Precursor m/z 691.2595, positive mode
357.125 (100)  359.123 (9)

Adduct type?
[2M+Na]+
Identify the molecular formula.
C17H22N2O3S
Which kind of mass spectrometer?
Bruker timsTOF Pro 2
Energy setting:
40 eV
CCS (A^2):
260.9
